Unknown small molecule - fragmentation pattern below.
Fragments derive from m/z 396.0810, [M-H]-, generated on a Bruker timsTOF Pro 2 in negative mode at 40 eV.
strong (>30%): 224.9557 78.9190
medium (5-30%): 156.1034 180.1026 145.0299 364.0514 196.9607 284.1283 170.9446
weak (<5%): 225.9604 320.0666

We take [M-H]-, so the intact neutral weighs 396.0810 + 1.0073 = 397.0883 Da.
The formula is C18H24BrNO4 (-1.5 ppm, RDBE 7).
Interpretation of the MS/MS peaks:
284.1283 C17H18NO3-, loss of CH5BrO
224.9557 C9H6BrO2-, loss of C9H17NO2
196.9607 C8H6BrO-, loss of C10H17NO3
180.1026 C10H14NO2-, loss of C8H9BrO2
170.9446 C6H4BrO-, loss of C12H19NO3
156.1034 C8H14NO2-, loss of C10H9BrO2
78.9190 Br-, loss of C18H23NO4; bromide
Explained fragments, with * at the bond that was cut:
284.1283 *c1ccc(*)c(CCC(=O)N2CCCC(CCC(=O)O)C2)c1
224.9557 *Oc1ccc(Br)cc1CCC(*)=O
196.9607 *Cc1cc(Br)ccc1OC
180.1026 *CC(=O)N1CCCC(CCC(*)=O)C1
The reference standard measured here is 3-{1-[3-(5-bromo-2-methoxyphenyl)propanoyl]piperidin-3-yl}propanoic acid, C18H24BrNO4, COc1ccc(Br)cc1CCC(=O)N1CCCC(CCC(=O)O)C1.
